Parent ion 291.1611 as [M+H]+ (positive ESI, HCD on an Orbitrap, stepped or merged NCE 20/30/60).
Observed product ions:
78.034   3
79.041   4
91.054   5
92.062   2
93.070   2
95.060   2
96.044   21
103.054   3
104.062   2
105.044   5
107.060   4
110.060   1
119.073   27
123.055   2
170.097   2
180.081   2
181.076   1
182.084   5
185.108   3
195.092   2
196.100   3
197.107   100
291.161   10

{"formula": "C18H18N4", "smiles": "c1ccc(NCc2ccc(CNc3ccccn3)cc2)nc1"}
